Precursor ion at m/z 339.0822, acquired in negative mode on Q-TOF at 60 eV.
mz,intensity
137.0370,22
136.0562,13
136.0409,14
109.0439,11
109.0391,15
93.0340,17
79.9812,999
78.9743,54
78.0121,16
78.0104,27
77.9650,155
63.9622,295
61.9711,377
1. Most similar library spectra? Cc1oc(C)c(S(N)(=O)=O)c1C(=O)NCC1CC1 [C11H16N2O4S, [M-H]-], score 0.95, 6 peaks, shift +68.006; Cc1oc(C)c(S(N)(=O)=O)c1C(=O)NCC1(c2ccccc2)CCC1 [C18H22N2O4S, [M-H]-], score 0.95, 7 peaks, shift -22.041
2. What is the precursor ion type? [M-H]-
3. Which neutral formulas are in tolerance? C15H17FN2O4S (+0.5 ppm), C13H19F3N2OS2 (+1.1 ppm), C8H12ClF3N10 (+2.3 ppm); 93 CHNOPSFCl formulas within 10 ppm
4. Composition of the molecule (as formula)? C15H17FN2O4S
5. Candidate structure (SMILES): o1c(C)c(C(=O)NCCc2ccc(F)cc2)c(S(N)(=O)=O)c1C
